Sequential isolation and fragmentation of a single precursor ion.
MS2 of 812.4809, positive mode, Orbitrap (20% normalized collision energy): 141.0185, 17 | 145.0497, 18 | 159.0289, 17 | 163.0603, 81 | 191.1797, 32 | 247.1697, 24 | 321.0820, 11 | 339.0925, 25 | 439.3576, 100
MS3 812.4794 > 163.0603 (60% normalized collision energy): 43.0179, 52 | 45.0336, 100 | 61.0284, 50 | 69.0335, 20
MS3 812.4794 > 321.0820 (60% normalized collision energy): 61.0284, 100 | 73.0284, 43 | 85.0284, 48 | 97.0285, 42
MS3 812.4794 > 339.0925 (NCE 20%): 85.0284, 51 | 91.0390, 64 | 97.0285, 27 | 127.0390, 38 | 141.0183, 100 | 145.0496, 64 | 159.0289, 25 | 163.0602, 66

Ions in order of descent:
C42H70NO14+ -(C36H59NO9)-> C6H11O5+
C42H70NO14+ -(C30H53NO4)-> C12H17O10+
C42H70NO14+ -(C30H51NO3)-> C12H19O11+
Ionized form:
[M+NH4]+
Best-fit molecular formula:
C42H66O14
Elucidated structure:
CC1(C)CCC2(C(=O)O)CCC3(C)C(=CCC4C5(C)CCC(OC6OC(C(=O)O)C(O)C(OC7OC(CO)C(O)C(O)C7O)C6O)C(C)(C)C5CCC43C)C2C1
Which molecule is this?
Calenduloside G
